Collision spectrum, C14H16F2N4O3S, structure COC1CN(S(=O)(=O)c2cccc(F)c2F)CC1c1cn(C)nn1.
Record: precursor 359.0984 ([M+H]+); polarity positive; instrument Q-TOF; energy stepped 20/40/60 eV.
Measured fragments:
  Peak m/z  Abundance assignment
--------------------------------
    80.050         10     C5H6N+
    93.058          3
    94.066         13
   107.061         19    C6H7N2+
   113.020          4    C6H3F2+
   121.077         37
   149.083          9
   150.090          6
   176.982          3 C6H3F2O2S+
   299.067          5
   327.074         10 C13H13F2N4O2S+
   359.099        100 C14H17F2N4O3S+
CCS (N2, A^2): 175.3
